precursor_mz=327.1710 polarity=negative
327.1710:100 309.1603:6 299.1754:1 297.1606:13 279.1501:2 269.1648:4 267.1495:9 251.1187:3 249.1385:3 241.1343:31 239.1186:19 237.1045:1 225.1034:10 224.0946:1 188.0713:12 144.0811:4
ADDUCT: [M-H]-
FORMULA: C19H24N2O3
SMILES: CCc1cccc2[nH]c(C(=O)N3CC(C)(C)OC4COCC43)cc12
NAME: rac-2-[(4aR,7aS)-2,2-dimethyl-hexahydro-2H-furo[3,4-b][1,4]oxazine-4-carbonyl]-4-ethyl-1H-indole
INSTRUMENT: Bruker timsTOF Pro 2
COLLISION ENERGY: 20 eV
CCS: 184.0
